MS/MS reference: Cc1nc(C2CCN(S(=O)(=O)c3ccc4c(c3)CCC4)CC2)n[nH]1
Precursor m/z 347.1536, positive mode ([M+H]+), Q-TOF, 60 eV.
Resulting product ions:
# m/z, RelativeIntensity
110.072, 100
115.055, 85
117.070, 48
91.055, 43
84.056, 20
82.066, 17
151.098, 17
138.090, 14
121.064, 14
124.087, 13
97.064, 11
